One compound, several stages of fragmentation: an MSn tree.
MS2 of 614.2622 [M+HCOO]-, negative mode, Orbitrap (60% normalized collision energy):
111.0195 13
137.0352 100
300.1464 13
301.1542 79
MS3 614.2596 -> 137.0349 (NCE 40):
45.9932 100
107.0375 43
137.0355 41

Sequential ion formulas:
C33H36N5O7- -(C27H31N3O5)-> C6H5N2O2-
{"formula": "C32H35N5O5", "smiles": "COc1ccc(C2(CNC(=O)C(Cc3c[nH]c4ccccc34)NC(=O)Nc3ccc([N+](=O)[O-])cc3)CCCCC2)cc1", "name": "ML-18"}
